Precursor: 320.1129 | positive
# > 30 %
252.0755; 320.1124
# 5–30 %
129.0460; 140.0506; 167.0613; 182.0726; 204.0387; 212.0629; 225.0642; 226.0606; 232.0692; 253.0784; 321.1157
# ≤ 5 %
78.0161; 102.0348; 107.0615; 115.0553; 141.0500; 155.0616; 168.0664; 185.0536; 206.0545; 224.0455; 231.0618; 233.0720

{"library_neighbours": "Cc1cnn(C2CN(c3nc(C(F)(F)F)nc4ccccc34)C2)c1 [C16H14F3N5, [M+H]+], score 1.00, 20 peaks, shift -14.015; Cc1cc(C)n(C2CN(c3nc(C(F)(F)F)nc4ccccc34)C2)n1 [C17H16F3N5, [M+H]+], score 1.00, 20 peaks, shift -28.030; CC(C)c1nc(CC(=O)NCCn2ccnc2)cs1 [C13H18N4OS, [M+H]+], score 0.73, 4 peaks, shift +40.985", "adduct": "[M+H]+", "formula": "C15H12F3N5", "groups": "benzene ring; pyrazole; pyrimidine; trifluoromethyl", "smiles": "n1c(C(F)(F)F)nc(N2CC(n3cccn3)C2)c2ccccc12", "name": "4-[3-(1H-pyrazol-1-yl)azetidin-1-yl]-2-(trifluoromethyl)quinazoline", "instrument": "Bruker timsTOF Pro 2", "collision_energy": "20/40/60 eV combined", "ccs": "168.2"}
